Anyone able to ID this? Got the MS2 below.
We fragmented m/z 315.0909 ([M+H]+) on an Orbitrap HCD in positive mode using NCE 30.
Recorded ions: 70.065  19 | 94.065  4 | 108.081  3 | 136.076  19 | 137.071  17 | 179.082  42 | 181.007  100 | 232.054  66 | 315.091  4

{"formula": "C15H14N4O2S", "smiles": "Cc1cc(C2CCCN2C(=O)c2nc3cccnc3s2)no1"}
